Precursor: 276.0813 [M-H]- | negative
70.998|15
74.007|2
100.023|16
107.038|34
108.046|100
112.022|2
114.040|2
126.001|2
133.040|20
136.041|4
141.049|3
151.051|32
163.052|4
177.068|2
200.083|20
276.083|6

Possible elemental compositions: C13H15N3O2S (+0.3 ppm), C11H17FNO4P (+2.4 ppm), C9H18ClF2NO4 (-2.4 ppm), C8H15F4N3OS (+5.0 ppm), C11H20NO3PS (-5.7 ppm); 31 CHNOPSFCl formulas within 10 ppm. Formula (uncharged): C13H15N3O2S. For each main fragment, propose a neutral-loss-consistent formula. 151.051 C7H7N2O2-; 133.040 C7H5N2O-; 108.046 C6H6NO-; 107.038 C6H5NO-; 100.023 C4H6NS-. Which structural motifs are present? amide, pyridine, thiazole. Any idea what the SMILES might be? Cc1nc(C)c(CNC(=O)c2cncc(C)c2O)s1. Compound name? N-[(2,4-dimethyl-1,3-thiazol-5-yl)methyl]-4-hydroxy-5-methylpyridine-3-carboxamide. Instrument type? Bruker timsTOF Pro 2. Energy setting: 40 eV. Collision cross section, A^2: 168.5.
